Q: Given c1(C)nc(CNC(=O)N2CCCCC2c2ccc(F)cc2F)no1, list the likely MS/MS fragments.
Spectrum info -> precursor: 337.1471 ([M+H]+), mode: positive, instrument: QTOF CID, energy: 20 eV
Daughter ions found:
(224.089 | 100.0) [C12H12F2NO+] (114.067 | 39.8) [C4H8N3O+] (127.036 | 5.9) [C7H5F2+] (337.148 | 5.1) [C16H19F2N4O2+] (196.094 | 4.8) [C11H12F2N+] (181.047 | 4.8) [C10H7F2O+] (198.110 | 4.7) [C11H14F2N+] (179.068 | 2.9) [C11H9F2+]
